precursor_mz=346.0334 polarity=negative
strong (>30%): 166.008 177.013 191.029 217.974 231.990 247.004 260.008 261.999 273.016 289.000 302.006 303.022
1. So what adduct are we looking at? [M-H]-
2. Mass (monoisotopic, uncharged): 347.0398
3. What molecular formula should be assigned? C15H13N3O3S2
4. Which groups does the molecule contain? amide; benzene ring; thiazole
5. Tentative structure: Cc1nscc1C(=O)Nc1nc2cc3c(cc2s1)OCCCO3
6. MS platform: Bruker timsTOF Pro 2
7. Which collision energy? 40 eV
8. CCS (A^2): 182.7
